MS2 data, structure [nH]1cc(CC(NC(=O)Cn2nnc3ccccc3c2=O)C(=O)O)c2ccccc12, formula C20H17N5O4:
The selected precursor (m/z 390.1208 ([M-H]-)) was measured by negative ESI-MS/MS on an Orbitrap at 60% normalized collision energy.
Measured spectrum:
```text
116.0496=100
102.0340=56
130.0651=55
142.0650=51
132.0444=44
41.9979=38
157.0759=22
74.0239=13
128.0495=11
72.0083=11
145.0395=10
160.0391=9
```
